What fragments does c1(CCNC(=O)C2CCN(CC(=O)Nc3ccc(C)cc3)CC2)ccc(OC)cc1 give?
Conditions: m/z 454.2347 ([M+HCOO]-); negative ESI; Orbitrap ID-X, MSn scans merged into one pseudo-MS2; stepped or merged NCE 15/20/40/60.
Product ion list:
large | 408.2287 / 44.9977
medium | 139.0867 / 106.0654
